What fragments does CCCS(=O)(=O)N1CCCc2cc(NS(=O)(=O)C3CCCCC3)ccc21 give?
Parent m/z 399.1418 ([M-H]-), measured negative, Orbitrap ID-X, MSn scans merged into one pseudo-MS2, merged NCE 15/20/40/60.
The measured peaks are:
30-100%: 144.0687; 63.9620; 145.0765
5-30%: 291.1160; 107.0164; 208.0302
0-5%: 143.0609
